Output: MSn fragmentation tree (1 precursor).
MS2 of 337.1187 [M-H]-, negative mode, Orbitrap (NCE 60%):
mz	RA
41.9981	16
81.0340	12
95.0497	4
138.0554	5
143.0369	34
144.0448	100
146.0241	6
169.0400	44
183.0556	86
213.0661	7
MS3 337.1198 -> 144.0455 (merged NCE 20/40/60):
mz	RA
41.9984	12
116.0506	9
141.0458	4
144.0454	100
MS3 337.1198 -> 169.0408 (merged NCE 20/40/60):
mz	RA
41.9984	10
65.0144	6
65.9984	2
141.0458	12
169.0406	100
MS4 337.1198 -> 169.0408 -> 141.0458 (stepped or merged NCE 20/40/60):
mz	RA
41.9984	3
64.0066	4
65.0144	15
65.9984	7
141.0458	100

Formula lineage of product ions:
C19H17N2O4- -(C10H11NO3)-> C9H6NO-
C19H17N2O4- -(C9H12O3)-> C10H5N2O- -(CO)-> C9H5N2-
Formula: C19H18N2O4
Smiles: c1cc(C)oc1C1COCCN1C(=O)c1c[nH]c(=O)c2ccccc12
